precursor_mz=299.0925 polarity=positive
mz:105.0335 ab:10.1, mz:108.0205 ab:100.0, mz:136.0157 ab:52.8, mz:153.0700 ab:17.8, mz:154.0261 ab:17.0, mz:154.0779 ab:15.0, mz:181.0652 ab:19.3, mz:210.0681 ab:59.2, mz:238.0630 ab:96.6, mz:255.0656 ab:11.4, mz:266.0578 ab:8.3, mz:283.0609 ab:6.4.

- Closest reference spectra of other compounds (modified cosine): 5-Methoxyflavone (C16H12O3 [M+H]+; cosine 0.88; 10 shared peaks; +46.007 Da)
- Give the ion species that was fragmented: [M+H]+
- Monoisotopic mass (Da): 298.0841
- Determine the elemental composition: C17H14O5
- Likely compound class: Phenylpropanoids and polyketides > Flavonoids > O-methylated flavonoids
- Biosynthetic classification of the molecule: Shikimates and Phenylpropanoids; Flavonoids
- Identify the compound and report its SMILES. O(C)c1c(OC)cc2oc(-c3ccccc3)cc(=O)c2c1O
- Name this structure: Mosloflavone
- Organism(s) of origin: Muntingia calabura, Mosla soochowensis and others
- Instrument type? Orbitrap ID-X
- Collision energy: NCE 60%
